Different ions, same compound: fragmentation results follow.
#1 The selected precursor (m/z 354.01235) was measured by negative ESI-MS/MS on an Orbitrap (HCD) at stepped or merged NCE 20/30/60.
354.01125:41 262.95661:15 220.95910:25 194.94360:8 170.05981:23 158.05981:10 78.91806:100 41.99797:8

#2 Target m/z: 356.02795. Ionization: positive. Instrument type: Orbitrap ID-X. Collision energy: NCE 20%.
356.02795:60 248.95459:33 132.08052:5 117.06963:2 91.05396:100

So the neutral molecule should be 355.0196 from 354.01235 as [M-H]-, 355.0207 from 356.02795 as [M+H]+.
Proposed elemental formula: C18H14BrNO2
Determine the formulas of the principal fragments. from the [M-H]- precursor, 262.95661 C11H6BrNO2-; 220.95910 C10H6BrO-; 170.05981 C11H8NO-; 158.05981 C10H8NO-; 78.91806 Br-
Molecular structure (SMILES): O=C(NCc1ccccc1)C1=Cc2cc(Br)ccc2OC=C1
